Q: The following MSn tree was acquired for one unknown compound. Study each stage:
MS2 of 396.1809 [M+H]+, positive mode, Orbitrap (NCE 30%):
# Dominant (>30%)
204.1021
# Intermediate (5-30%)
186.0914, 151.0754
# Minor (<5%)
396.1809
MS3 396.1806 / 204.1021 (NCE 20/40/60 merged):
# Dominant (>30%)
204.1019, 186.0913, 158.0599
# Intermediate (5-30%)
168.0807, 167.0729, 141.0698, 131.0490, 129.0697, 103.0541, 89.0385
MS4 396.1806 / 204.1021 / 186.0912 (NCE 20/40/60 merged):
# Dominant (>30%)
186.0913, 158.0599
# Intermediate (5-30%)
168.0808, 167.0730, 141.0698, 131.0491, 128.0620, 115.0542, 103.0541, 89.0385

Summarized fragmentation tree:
C23H26NO5+, minus C11H12O3 gives C12H14NO2+, minus H2O gives C12H12NO+
1. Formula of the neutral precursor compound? C23H25NO5
2. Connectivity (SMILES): COc1ccc(CCC(=O)N2CCCC3(C2)OC(=O)c2ccccc23)c(OC)c1
